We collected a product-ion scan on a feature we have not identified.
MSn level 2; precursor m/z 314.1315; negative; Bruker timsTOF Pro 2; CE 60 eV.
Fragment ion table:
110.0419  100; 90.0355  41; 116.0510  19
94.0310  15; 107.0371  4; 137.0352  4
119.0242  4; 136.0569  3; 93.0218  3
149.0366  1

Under [M-H]-, neutral M equals 314.1315 + 1.0073 = 315.1388 Da.
Formula: C17H18FN3O2, +1.5 ppm, RDBE 10 (one of 33 candidates at 10 ppm).
How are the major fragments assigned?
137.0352 C6H5N2O2-, loss of C11H12FN
116.0510 C8H6N-, loss of C9H11FN2O2
110.0419 C6H5FN-, loss of C11H12N2O2
107.0371 C6H5NO-, loss of C11H12FN2O
90.0355 C6H4N-, loss of C11H13FN2O2
Observed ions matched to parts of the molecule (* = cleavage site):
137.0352 *N(*)C(=O)c1cccnc1O
110.0419 *Nc1ccccc1F
107.0371 *C(=O)c1cccnc1*
90.0355 *Nc1ccccc1*
The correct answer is 3-{4-[(2-fluorophenyl)amino]piperidine-1-carbonyl}pyridin-2-ol, C17H18FN3O2, SMILES O=C(c1cccnc1O)N1CCC(Nc2ccccc2F)CC1.
